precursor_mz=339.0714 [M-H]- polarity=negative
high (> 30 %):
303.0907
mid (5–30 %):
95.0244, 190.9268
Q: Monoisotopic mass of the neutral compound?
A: 340.0786
Q: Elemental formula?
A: C15H21BrN2O2
Q: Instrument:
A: Orbitrap ID-X
Q: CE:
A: NCE 15%
